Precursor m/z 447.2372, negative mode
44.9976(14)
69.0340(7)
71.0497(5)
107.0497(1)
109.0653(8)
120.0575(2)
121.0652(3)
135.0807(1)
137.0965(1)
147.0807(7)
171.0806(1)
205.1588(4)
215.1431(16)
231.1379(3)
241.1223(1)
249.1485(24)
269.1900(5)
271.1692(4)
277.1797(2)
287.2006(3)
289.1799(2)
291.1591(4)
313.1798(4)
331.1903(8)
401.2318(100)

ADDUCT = [M+HCOO]-
CANDIDATE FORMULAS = C17H31FN6O4 (-0.2 ppm), C24H34O5 (-4.0 ppm), C17H34ClF3N4O (+4.2 ppm), C16H36ClFN4O4 (-4.8 ppm); 33 CHNOPSFCl formulas within 5 ppm
FORMULA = C24H34O5
FRAGMENTS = 401.2318 C24H33O5-, 249.1485 C15H21O3-, 215.1431 C15H19O-
GROUPS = carboxylic acid; ketone; steroid-type tetracycle
NAME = dehydrocholic acid
SMILES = CC(CCC(=O)O)C1CCC2C3C(=O)CC4CC(=O)CCC4(C)C3CC(=O)C12C
INSTRUMENT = Orbitrap ID-X
COLLISION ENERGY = NCE 15/20/60 merged
